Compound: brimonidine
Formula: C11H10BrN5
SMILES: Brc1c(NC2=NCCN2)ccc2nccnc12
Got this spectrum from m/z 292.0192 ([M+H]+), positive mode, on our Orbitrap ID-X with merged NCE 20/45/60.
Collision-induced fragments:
44.0495 46
144.0555 6
156.0555 12
158.0712 13
170.0581 6
170.0715 14
171.0665 14
185.0824 4
186.0774 5
212.0932 100
248.9772 19
292.0194 82
